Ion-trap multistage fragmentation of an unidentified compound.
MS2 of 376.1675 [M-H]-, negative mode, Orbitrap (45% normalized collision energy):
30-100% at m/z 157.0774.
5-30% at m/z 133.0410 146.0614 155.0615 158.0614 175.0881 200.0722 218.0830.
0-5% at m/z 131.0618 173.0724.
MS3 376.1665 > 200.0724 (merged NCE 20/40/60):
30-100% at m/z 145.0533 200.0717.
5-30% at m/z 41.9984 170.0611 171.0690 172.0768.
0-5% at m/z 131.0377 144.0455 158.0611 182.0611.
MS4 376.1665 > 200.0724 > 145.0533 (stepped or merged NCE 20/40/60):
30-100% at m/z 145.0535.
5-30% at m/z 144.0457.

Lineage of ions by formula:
C22H22N3O3- -(C10H12N2O)-> C12H10NO2- -(C3H3O)-> C9H7NO-
{"formula": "C22H23N3O3", "smiles": "O=C1Cc2cc(CCCC(=O)Nc3ccccc3N3CCCC3=O)ccc2N1"}
